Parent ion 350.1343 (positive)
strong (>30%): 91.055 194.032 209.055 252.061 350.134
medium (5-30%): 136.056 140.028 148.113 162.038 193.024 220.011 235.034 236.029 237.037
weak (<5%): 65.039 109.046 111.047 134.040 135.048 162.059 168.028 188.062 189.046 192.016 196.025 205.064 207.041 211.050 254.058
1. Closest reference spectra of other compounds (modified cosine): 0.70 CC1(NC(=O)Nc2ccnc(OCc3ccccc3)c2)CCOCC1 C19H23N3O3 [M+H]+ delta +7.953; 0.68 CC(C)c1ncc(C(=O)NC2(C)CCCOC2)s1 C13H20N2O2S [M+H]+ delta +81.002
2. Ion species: [M+H]+
3. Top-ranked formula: C17H20FN3O2S
4. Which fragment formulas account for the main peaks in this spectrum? 252.061 C11H11FN3OS+; 236.029 C10H7FN3OS+; 235.034 C11H8FN2OS+; 220.011 C10H5FN2OS+; 209.055 C10H10FN2S+; 194.032 C9H7FN2S+; 193.024 C9H6FN2S+; 140.028 C5H6N3S+
5. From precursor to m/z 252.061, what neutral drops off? C6H10O
6. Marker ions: 109.046 = fluorobenzyl
7. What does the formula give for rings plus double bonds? 9
8. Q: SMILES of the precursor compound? CSc1ncc(C(=O)NC2CCC(O)CC2)n1-c1ccc(F)cc1
9. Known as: 1-(4-fluorophenyl)-N-(4-hydroxycyclohexyl)-2-(methylsulfanyl)-1H-imidazole-5-carboxamide
10. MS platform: Bruker timsTOF Pro 2
11. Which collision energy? 40 eV
12. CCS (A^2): 185.9
